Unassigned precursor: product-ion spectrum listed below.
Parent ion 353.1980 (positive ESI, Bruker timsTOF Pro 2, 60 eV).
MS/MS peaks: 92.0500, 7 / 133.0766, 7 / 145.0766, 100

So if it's [M+H]+, the molecule itself is 353.1980 - 1.0073 = 352.1907 Da.
Mass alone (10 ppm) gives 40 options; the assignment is C20H24N4O2, error +2.3 ppm, RDBE 11.
Explaining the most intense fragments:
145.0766 C9H9N2+, loss of C11H16N2O2
133.0766 C8H9N2+, loss of C12H16N2O2
92.0500 C6H6N+, loss of C14H19N3O2
Bond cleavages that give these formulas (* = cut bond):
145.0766 *Cc1cnc2ccc(C)cn12
133.0766 *c1cnc2ccc(C)cn12
Formula C20H24N4O2 - structure COC1CC(COc2cccnc2)N(Cc2cnc3ccc(C)cn23)C1.
